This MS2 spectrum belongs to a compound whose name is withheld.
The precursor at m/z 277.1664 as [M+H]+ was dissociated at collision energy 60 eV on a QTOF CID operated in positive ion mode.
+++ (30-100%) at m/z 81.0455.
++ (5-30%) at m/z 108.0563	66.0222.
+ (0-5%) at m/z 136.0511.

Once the [M+H]+ adduct is accounted for, M = 277.1664 - 1.0073 = 276.1591 Da.
10 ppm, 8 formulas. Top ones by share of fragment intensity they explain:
C14H20N4O2 +1.8 ppm, 100%
C11H21FN4O3 -2.3 ppm, 97%
C12H25N2O3P -4.2 ppm, 100%
C9H20F4N4O +6.5 ppm, 97%
Candidate C14H20N4O2 preferred (+1.8 ppm, RDBE 7); candidates such as C12H25N2O3P achieve the same coverage only with more heteroatom kinds.
Interpreting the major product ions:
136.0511 C6H6N3O+, loss of C8H15NO
108.0563 C5H6N3+, loss of C9H15NO2
81.0455 C4H5N2+, loss of C10H16N2O2
Candidate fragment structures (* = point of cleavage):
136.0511 *C(=O)c1cnc(NC)cn1
108.0563 *c1cnc(NC)cn1
81.0455 *c1cnc(*)cn1
Identified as CNc1cnc(C(=O)N2CCOC3(CCCC3)C2)cn1 (molecular formula C14H20N4O2).
